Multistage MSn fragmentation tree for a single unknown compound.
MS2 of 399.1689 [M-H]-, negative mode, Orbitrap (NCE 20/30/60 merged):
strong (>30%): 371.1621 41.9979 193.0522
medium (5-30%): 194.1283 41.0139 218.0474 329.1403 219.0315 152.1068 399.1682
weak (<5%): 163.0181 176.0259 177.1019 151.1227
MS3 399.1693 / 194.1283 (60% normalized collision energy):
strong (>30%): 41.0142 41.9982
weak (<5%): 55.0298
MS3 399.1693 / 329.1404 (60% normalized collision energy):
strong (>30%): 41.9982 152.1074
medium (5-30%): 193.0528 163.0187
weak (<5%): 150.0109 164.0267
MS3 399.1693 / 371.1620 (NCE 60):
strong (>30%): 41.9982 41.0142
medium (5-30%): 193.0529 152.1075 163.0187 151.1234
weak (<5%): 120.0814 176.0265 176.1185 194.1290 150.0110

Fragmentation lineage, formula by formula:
C20H24ClN6O-, minus N2 gives C20H24ClN4O-
What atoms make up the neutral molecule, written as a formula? C20H25ClN6O. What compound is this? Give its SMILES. O=C(CC1(Cn2cnnn2)CCCCC1)NCCc1c[nH]c2ccc(Cl)cc12.
